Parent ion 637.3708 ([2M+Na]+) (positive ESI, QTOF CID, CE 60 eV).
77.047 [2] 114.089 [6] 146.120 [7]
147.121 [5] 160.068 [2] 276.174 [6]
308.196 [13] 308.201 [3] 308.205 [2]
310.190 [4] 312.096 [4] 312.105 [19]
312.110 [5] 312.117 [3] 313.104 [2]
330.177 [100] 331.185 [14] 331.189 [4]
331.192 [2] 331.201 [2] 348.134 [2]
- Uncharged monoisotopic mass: 307.1896
- Identify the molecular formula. C16H25N3O3
- Proposed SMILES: COCC1CC(OC)CN1C(=O)Cc1n[nH]c2c1CCCC2
